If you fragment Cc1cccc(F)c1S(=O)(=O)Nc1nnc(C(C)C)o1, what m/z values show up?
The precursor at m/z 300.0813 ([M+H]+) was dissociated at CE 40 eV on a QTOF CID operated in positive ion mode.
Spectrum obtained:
        mass    INTENSITY   annotation
     83.0294           14
     89.0415            2
    109.0454          100       C7H6F+
    125.0406            9
    137.0512           10
    173.0076            5    C7H6FO2S+
CCS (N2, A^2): 163.5
